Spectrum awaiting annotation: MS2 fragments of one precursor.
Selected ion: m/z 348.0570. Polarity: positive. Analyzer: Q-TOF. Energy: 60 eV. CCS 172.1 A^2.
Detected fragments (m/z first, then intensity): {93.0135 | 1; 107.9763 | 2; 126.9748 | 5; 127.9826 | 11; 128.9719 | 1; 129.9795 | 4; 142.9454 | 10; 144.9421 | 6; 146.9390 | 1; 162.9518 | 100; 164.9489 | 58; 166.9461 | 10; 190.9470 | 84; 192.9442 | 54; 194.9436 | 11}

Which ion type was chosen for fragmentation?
[M+H]+
Determine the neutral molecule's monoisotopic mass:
347.0491
Precursor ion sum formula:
C15H17Cl2FNO3+
Fragment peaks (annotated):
190.9470 C7H2Cl2FO+; 162.9518 C6H2Cl2F+; 142.9454 C6HCl2+; 127.9826 C6H2ClF+; 126.9748 C6HClF+
Neutral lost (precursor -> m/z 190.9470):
C8H15NO2
Chemical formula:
C15H16Cl2FNO3
Q: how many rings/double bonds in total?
7
Moieties:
ester, amide, benzene ring, piperidine, aryl fluoride, aryl chloride
Structure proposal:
CCOC(=O)C1CCCN(C(=O)c2cc(F)c(Cl)cc2Cl)C1
